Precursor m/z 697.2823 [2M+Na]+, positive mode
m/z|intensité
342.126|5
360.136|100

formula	C16H23N3O3S
instrument	Bruker timsTOF Pro 2
collision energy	60 eV
ccs	254.9
